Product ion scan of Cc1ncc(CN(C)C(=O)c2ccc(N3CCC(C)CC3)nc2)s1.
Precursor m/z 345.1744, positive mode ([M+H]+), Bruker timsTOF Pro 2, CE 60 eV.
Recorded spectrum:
78.034:22 98.096:49 107.060:22 112.022:30 133.040:20 133.076:25 161.108:46 162.066:20 164.082:19 175.123:41 176.131:69 203.118:100
